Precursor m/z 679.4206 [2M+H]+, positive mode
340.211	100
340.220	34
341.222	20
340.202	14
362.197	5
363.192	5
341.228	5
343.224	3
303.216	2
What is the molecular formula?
C19H25N5O
Give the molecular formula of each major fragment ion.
340.211 C19H26N5O+
Instrument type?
Bruker timsTOF Pro 2
CE:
20 eV
